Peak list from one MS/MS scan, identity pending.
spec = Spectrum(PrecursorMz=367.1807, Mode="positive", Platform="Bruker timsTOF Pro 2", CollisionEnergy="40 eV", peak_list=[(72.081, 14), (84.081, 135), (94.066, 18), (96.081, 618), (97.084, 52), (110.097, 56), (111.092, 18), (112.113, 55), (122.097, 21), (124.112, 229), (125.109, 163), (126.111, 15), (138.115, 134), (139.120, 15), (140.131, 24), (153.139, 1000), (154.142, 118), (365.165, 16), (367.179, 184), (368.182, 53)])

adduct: [M+H]+
formula: C17H26N4O3S
smiles: CC1CN2CCCC2CN1CC(=O)NCc1ccc(S(N)(=O)=O)cc1
